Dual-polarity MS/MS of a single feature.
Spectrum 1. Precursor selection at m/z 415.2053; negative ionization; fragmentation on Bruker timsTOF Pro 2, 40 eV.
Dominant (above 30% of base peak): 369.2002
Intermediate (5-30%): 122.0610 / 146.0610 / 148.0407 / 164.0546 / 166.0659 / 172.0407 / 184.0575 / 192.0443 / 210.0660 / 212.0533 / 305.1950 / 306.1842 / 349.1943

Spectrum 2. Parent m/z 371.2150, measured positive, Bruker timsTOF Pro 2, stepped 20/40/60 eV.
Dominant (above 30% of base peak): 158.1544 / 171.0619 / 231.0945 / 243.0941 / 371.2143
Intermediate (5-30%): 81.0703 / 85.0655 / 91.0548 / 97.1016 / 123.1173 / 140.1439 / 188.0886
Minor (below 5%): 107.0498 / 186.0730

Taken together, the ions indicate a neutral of 370.2071 from 415.2053 as [M+HCOO]-, 370.2077 from 371.2150 as [M+H]+.
Deduce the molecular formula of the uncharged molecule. C19H28F2N2O3
Main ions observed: from the [M+H]+ precursor, 243.0941 C11H13F2N2O2+; 231.0945 C10H13F2N2O2+; 188.0886 C9H12F2NO+; 171.0619 C9H9F2O+; 158.1544 C9H20NO+
Q: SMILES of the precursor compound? CC(C)(C)C1OCCC1CNC(=O)NCc1cccc(OCC(F)F)c1
